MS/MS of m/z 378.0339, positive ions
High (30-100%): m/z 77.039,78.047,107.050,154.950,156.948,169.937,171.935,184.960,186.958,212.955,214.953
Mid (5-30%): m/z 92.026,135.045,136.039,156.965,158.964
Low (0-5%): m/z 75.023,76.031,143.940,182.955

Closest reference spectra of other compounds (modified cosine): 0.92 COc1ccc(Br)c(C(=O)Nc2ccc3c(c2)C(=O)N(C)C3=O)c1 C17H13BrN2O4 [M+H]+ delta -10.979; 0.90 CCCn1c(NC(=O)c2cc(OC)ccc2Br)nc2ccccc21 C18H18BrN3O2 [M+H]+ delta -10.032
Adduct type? [M+H]+
Monoisotopic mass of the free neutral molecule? 377.0263
Proposed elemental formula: C17H16BrNO4
What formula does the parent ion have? C17H17BrNO4+
Structurally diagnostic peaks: 135.045 = methylenedioxybenzyl or methoxybenzoyl; 77.039 = phenyl
Substructures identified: amide; methoxy; benzene ring; aryl bromide
Proposed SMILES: COc1ccc(Br)c(C(=O)Nc2ccc3c(c2)OCCCO3)c1
Which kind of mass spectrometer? Bruker timsTOF Pro 2
Collision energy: 60 eV
Collision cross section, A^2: 179.3
